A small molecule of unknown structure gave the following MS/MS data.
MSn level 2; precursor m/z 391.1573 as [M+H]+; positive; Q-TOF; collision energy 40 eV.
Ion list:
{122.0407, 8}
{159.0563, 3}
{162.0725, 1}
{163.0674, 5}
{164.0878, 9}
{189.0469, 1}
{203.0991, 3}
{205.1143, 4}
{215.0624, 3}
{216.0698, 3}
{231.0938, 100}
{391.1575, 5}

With [M+H]+ as the ion type, we get M = 391.1573 - 1.0073 = 390.1500.
Accurate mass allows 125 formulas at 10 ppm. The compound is C22H19FN4O2 (+2.1 ppm, 15 rings plus double bonds).
Candidate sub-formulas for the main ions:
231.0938 C13H12FN2O+, loss of C9H8N2O
205.1143 C12H14FN2+, loss of C10H6N2O2
163.0674 C9H8FN2+, loss of C13H12N2O2
Fragment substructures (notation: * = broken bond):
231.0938 *C(=O)c1cnn(-c2ccc(F)cc2)c1C(C)C
205.1143 *c1cnn(-c2ccc(F)cc2)c1C(C)C
163.0674 *c1cnn(-c2ccc(F)cc2)c1*
This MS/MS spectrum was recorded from CC(C)c1c(C(=O)Nc2ccc(-c3cnco3)cc2)cnn1-c1ccc(F)cc1, which has the formula C22H19FN4O2.
Isomers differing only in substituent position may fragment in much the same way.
